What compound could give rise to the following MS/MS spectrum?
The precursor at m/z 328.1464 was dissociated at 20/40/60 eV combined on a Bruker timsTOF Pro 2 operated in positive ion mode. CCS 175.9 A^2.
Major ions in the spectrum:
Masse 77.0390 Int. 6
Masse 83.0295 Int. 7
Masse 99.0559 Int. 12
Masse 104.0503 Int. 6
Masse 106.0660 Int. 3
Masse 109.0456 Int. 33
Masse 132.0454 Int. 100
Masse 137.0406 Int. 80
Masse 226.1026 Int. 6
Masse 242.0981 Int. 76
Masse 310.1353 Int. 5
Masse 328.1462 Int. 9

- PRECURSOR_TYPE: [M+H]+
- Predicted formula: C18H18FN3O2
- Give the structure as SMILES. Cc1ccc(F)c(C(=O)Nc2ccccc2CN2CCNC2=O)c1
- Exam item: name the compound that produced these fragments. 2-fluoro-5-methyl-N-{2-[(2-oxoimidazolidin-1-yl)methyl]phenyl}benzamide
